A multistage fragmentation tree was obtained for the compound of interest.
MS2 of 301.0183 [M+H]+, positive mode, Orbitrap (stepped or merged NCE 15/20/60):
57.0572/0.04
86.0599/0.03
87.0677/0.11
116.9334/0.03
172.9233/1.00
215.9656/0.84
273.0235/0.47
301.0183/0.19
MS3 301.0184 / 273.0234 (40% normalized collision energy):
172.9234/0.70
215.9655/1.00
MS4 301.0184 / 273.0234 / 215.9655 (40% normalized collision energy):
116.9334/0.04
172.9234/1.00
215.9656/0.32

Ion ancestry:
C11H14BrN2O3+, minus CO gives C10H14BrN2O2+, minus C3H7N gives C7H7BrNO2+
FORMULA: C11H13BrN2O3
SMILES: CCC1C(=O)NCCN1C(=O)c1ccc(Br)o1
